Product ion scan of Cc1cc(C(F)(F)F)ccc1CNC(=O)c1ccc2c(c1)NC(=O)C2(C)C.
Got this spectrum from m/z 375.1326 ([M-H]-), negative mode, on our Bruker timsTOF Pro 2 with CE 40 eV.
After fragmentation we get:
203.0824	100
160.0767	86
360.1100	52
375.1337	46
145.0533	41
173.0482	27
159.0694	27
355.1264	25
187.0513	12
159.0430	11
359.1009	9
186.0533	8
